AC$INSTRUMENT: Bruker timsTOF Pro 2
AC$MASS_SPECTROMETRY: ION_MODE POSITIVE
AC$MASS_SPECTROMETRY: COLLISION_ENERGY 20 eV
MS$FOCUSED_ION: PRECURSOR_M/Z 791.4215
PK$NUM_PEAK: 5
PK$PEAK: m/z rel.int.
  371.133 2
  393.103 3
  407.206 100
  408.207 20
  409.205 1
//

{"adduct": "[2M+Na]+", "neutral_mass": "384.2161", "formula": "C21H28N4O3"}
